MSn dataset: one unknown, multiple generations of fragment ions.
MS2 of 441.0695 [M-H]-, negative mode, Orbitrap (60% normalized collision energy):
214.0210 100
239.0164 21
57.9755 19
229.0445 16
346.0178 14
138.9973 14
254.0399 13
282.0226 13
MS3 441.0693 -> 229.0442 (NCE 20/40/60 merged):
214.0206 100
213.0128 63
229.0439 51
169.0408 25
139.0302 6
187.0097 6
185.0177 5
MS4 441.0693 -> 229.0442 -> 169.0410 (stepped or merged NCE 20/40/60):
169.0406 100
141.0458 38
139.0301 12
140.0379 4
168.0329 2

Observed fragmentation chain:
C20H17N4O4S2- -(C8H8N2O3S)-> C12H9N2OS- -(C2H4S)-> C10H5N2O-
{"formula": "C20H18N4O4S2", "smiles": "CCOC(=O)Cc1csc(NC(=O)c2sc3nc4ccc(OC)cc4cc3c2N)n1"}
